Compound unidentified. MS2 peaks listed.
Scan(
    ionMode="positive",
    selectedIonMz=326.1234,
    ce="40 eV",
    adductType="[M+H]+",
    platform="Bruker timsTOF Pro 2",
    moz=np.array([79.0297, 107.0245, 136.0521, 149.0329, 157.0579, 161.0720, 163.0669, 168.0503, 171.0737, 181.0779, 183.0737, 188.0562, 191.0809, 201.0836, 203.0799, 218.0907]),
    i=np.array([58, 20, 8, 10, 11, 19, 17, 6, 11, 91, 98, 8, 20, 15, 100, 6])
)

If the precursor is [M+H]+, then M = 326.1234 - 1.0073 = 325.1161 Da.
The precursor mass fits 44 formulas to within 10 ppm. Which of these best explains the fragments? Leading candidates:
C10H16N9O2P -1.0 ppm, 100%
C12H19F3N3O2P -1.8 ppm, 100%
C14H14F3N5O +3.3 ppm, 100%
C16H15N5O3 -4.2 ppm, 97%
C13H16FN5O4 -7.7 ppm, 100%
The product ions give C14H14F3N5O and C10H16N9O2P the same support; formula: C14H14F3N5O (+3.3 ppm, RDBE 9).
So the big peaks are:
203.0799 C9H10F3N2+, loss of C5H5N3O
191.0809 C8H10F3N2+, loss of C6H5N3O
163.0669 C9H8FN2+, loss of C5H7F2N3O
161.0720 C9H9N2O+, loss of C5H6F3N3
149.0329 C5H4F3N2+, loss of C9H11N3O
136.0521 C6H6N3O+, loss of C8H9F3N2
107.0245 C5H3N2O+, loss of C9H12F3N3
All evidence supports C14H14F3N5O with the connectivity O=C(c1cnccn1)N1CCCC(c2ncc(C(F)(F)F)[nH]2)C1.
